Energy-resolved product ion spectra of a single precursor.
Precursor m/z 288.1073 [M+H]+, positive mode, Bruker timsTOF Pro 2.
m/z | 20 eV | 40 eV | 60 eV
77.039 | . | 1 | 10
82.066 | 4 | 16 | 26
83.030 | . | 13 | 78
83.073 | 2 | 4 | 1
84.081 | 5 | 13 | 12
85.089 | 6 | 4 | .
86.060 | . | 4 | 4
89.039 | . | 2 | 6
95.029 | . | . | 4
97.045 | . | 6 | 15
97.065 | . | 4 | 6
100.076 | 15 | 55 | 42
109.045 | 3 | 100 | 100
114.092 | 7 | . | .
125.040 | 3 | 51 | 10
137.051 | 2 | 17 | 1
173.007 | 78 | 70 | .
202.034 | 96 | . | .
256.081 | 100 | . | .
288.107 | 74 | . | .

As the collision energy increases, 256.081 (C12H15FNO2S+) gives way to 109.045 (C7H6F+) as the dominant ion.
Peak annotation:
256.081 C12H15FNO2S+, 202.034 C8H9FNO2S+, 173.007 C7H6FO2S+, 137.051 C4H11NO2S+, 109.045 C7H6F+, 100.076 C5H10NO+, 97.045 C6H6F+, 84.081 C5H10N+
State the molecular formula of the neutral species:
C13H18FNO3S
Assigned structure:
COC1CCN(S(=O)(=O)c2ccc(C)cc2F)CC1
